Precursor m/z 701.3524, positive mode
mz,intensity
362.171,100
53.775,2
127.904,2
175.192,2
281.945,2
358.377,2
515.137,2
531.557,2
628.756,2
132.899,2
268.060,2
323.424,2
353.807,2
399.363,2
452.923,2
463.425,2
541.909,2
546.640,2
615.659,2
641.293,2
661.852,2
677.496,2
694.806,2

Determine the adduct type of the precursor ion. [2M+Na]+
Enter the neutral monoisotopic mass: 339.1808
Formula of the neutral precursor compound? C17H21N7O
Top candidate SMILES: Cc1cc(C(=O)N2CCCCC2c2n[nH]c(C)n2)c2cnn(C)c2n1
Identified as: 1-{1,6-dimethyl-1H-pyrazolo[3,4-b]pyridine-4-carbonyl}-2-(5-methyl-1H-1,2,4-triazol-3-yl)piperidine
MS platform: Bruker timsTOF Pro 2
Energy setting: 40 eV
Collision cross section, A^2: 257.8
